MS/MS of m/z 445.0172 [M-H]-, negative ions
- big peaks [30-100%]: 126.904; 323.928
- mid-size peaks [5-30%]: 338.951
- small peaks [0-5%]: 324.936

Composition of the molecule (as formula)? C18H15IN4O2
Deduce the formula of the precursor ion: C18H14IN4O2-
Functional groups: methoxy; benzene ring; pyridine; imidazole
Suggested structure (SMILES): COc1cc2c(cc1I)ncc1[nH]c(=O)n(C(C)c3ccccn3)c12
MS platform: Orbitrap ID-X
Which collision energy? NCE 60%
